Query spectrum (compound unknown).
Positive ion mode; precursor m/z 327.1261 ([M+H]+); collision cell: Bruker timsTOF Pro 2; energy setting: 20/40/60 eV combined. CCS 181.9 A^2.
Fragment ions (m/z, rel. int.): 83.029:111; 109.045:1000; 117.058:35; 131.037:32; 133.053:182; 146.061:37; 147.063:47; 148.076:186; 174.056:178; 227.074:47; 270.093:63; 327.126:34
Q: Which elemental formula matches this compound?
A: C17H15FN4O2
Q: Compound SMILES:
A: COc1ccc(-n2cc(C(=O)NCc3ccccc3F)nn2)cc1
Q: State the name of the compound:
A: N-[(2-fluorophenyl)methyl]-1-(4-methoxyphenyl)-1H-1,2,3-triazole-4-carboxamide
